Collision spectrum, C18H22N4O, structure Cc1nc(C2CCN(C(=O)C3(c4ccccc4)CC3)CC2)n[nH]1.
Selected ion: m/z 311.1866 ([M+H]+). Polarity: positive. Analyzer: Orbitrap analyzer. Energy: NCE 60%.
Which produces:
• (117.0694, 100)
• (115.0538, 24)
• (91.0538, 8)
